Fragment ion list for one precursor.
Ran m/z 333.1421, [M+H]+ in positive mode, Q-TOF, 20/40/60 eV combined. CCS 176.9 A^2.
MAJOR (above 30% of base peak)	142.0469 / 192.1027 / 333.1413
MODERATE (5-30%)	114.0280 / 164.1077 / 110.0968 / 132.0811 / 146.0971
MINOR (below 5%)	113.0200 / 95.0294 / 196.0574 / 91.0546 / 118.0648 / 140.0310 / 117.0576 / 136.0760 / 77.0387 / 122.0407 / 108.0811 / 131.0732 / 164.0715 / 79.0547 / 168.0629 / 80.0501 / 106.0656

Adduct [M+H]+ -> M = 333.1421 - 1.0073 = 332.1348 Da
At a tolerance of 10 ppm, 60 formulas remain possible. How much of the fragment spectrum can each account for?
C15H19F3N2O3 +0.1 ppm, 99%
C11H18F2N8S +1.5 ppm, 92%
C18H18F2N2O2 +3.6 ppm, 99%
C15H22F2N2O2S -6.6 ppm, 99%
Coverage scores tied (C18H18F2N2O2, C15H19F3N2O3); formula set to C18H18F2N2O2 (+3.6 ppm, RDBE 10).
Given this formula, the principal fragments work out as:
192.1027 C11H14NO2+, loss of C7H5F2N
142.0469 C7H6F2N+, loss of C11H13NO2
132.0811 C9H10N+, loss of C9H9F2NO2
114.0280 C6H4F2+, loss of C12H15N2O2
113.0200 C6H3F2+, loss of C12H16N2O2
110.0968 C7H12N+, loss of C11H7F2NO2
95.0294 C6H4F+, loss of C12H15FN2O2
The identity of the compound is C#CC1CCCN(C(=O)C2CC(=O)N(c3ccc(F)c(F)c3)C2)C1, formula C18H18F2N2O2.
